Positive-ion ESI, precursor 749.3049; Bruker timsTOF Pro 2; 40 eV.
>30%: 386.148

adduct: [2M+Na]+
formula: C21H21N3O3
fragments: 386.148 C21H21N3NaO3+
